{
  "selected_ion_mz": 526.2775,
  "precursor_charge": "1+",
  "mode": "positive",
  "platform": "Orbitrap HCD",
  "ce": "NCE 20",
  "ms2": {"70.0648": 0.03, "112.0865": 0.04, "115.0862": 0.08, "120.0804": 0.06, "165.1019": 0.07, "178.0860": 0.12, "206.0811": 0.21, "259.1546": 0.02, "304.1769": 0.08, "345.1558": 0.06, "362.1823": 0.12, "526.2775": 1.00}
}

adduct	[M+H]+
formula	C26H35N7O5
smiles	CC(=O)NC(Cc1ccc(O)cc1)C(=O)NC(CCCN=C(N)N)C(=O)NC(Cc1ccccc1)C(N)=O
name	DTP3
